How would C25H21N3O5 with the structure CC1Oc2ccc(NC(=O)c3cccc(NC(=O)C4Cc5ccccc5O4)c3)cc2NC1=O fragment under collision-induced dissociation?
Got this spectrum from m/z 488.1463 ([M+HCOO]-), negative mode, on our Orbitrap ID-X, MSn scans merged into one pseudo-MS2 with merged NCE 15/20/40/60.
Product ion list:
30-100%	268.109 [C15H14N3O2-] / 296.104 [C16H14N3O3-] / 442.141 [C25H20N3O5-]
5-30%	41.998 [CNO-] / 119.050 [C8H7O-] / 132.033 [C7H4N2O-] / 133.053 [C8H7NO-] / 134.025 [C7H4NO2-] / 148.028 [C7H4N2O2-] / 224.059 [C13H8N2O2-] / 226.074 [C13H10N2O2-] / 240.077 [C13H10N3O2-] / 242.093 [C13H12N3O2-] / 252.078 [C14H10N3O2-] / 253.098 [C15H13N2O2-] / 254.093 [C14H12N3O2-] / 268.073 [C14H10N3O3-] / 278.093 [C16H12N3O2-]
